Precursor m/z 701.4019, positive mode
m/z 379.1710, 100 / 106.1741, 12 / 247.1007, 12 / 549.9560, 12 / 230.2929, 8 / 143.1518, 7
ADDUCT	[2M+Na]+
FORMULA	C19H25N5O
PRECURSOR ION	C38H50N10NaO2+
SMILES	CC1CCN(C(=O)Nc2cnn(Cc3ccccn3)c2)CC12CCC2
INSTRUMENT	Bruker timsTOF Pro 2
COLLISION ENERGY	20 eV
CCS	249.9
